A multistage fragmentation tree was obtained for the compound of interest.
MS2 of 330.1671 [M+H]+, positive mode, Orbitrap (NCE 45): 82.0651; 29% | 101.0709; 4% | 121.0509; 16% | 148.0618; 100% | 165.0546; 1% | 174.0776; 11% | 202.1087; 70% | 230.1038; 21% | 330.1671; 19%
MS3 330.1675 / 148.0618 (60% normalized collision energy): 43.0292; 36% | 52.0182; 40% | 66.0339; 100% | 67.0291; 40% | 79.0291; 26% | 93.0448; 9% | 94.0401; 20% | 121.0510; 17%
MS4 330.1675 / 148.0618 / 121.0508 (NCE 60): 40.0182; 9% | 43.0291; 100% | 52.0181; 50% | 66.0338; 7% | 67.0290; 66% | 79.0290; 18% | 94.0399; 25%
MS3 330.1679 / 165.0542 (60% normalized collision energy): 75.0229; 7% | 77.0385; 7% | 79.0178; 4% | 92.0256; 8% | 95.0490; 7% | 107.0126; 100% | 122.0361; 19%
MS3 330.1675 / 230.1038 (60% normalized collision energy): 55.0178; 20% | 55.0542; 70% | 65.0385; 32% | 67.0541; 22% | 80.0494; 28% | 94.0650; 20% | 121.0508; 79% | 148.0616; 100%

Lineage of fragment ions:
C15H20N7O2+, minus C9H14N2O2 gives C6H6N5+, minus CHN gives C5H5N4+
C15H20N7O2+, minus C4H8N2O gives C11H12N5O+
Which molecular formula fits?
C15H19N7O2
Deduced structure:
O=C1CN(C(=O)C2CCN(c3ccc4nncn4n3)CC2)CCN1
